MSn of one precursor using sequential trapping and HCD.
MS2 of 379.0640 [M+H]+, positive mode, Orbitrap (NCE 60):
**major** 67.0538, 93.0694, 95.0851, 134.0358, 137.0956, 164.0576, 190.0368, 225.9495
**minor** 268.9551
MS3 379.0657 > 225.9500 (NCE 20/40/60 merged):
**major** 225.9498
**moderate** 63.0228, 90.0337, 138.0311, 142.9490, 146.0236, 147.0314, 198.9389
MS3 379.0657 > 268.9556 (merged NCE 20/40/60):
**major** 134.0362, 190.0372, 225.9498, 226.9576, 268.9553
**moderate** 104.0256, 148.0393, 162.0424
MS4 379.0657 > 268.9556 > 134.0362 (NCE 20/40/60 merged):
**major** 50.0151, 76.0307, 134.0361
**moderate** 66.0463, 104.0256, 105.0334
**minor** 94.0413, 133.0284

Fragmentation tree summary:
C17H20BrN2O3+ -(C9H15NO)-> C8H5BrNO2+
C17H20BrN2O3+ -(C8H14)-> C9H6BrN2O3+
Elemental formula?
C17H19BrN2O3
Chemical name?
N'-[(E)-(6-bromo-1,3-benzodioxol-5-yl)methylidene]-1-methylbicyclo[4.1.0]heptane-7-carbohydrazide
Structural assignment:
CC12CCCCC1C2C(=O)NN=Cc1cc2c(cc1Br)OCO2
